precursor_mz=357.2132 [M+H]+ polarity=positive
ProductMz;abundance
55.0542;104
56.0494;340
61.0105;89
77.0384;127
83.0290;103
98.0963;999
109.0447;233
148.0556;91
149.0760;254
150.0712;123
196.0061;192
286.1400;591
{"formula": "C22H26F2N2", "precursor_ion": "C22H27F2N2+", "smiles": "Fc1ccc(C2CCCN(CCN3CCCC3)c3cc(F)ccc32)cc1", "instrument": "Orbitrap ID-X, MSn scans merged into one pseudo-MS2", "collision_energy": "merged NCE 20/30/40/60"}
